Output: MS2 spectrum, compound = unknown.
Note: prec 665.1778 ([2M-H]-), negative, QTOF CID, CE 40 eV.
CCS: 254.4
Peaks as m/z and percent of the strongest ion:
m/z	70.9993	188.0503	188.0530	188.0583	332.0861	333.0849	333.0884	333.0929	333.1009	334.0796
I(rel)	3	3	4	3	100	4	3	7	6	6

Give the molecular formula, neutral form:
C19H15N3OS
Compound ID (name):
2-benzyl-N-(3-cyanophenyl)-4-methyl-1,3-thiazole-5-carboxamide
Annotation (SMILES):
Cc1nc(Cc2ccccc2)sc1C(=O)Nc1cccc(C#N)c1
